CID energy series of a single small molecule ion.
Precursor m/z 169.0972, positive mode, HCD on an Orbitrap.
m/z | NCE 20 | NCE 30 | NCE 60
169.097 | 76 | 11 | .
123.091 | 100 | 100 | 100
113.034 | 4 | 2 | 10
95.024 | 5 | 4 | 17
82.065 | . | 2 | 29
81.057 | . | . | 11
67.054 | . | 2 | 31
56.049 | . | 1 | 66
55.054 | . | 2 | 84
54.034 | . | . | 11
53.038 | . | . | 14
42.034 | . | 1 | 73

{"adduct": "[M+H]+", "fragments": "123.091 C7H11N2+", "formula": "C8H12N2O2", "smiles": "Cc1nn(CC(=O)O)c(C)c1C"}
